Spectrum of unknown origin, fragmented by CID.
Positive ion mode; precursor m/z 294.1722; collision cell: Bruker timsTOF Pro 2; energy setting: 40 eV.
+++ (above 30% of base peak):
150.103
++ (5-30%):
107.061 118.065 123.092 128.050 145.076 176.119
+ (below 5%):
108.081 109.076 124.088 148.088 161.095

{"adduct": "[M+H]+", "formula": "C17H19N5", "smiles": "Cc1cc(C)nc(N2CCN(c3ccccc3C#N)CC2)n1", "name": "2-[4-(4,6-dimethylpyrimidin-2-yl)piperazin-1-yl]benzonitrile"}
